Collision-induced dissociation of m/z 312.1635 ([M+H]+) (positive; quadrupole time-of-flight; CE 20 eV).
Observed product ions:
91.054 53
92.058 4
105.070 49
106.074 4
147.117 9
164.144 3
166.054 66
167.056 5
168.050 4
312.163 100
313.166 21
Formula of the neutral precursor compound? C16H25NO3S
Fragment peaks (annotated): 166.054 C5H12NO3S+; 147.117 C11H15+; 91.054 C7H7+
Class-specific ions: 91.054 = benzyl/tropylium
Which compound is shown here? N-(2,2-dimethyl-3-phenylpropyl)-2-(propane-1-sulfonyl)acetamide
Please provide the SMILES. CCCS(=O)(=O)CC(=O)NCC(C)(C)Cc1ccccc1
